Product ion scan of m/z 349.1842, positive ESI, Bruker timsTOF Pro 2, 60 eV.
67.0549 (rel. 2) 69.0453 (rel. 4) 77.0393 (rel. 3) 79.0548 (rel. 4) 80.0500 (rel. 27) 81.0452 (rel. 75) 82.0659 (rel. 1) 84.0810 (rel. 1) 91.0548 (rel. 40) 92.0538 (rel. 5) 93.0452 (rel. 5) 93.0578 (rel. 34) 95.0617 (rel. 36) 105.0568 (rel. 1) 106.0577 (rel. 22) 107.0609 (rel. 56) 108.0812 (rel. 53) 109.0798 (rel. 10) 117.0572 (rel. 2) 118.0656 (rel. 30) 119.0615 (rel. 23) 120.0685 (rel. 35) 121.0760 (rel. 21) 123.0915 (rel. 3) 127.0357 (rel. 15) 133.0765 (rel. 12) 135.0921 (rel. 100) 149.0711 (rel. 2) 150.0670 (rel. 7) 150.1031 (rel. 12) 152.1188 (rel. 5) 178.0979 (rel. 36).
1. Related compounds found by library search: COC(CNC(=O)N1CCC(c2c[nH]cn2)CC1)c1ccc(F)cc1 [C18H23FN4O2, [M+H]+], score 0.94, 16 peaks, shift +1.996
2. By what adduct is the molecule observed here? [M+H]+
3. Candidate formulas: C18H22F2N4O (+2.2 ppm), C16H27F2N2O2P (-2.6 ppm), C8H23F3N10S (-3.1 ppm), C8H20F4N10O (+3.3 ppm), C15H28F4O2S (+6.6 ppm); 44 CHNOPSFCl formulas within 10 ppm
4. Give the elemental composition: C18H22F2N4O
5. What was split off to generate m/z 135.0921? C10H12F2N2O
6. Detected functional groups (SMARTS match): urea, benzene ring, piperidine, imidazole, aryl fluoride
7. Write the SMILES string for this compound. CC(CNC(=O)N1CCC(c2c[nH]cn2)CC1)c1ccc(F)cc1F
